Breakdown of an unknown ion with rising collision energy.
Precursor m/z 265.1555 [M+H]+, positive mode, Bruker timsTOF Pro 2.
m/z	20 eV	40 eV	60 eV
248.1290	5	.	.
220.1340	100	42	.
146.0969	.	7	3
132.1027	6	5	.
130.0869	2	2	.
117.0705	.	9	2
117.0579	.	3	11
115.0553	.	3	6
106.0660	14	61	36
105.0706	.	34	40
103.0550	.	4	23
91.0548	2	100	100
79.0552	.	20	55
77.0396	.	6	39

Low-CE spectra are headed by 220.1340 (C13H18NO2+); high-CE spectra are headed by 91.0548 (C7H7+).
Propose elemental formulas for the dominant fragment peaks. 220.1340 C13H18NO2+; 117.0579 C8H7N+; 106.0660 C7H8N+; 103.0550 C8H7+; 91.0548 C7H7+; 79.0552 C6H7+; 77.0396 C6H5+
Which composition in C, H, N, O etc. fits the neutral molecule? C14H20N2O3
Deduced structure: COCC1CN(C(=O)C(N)c2ccccc2)CCO1
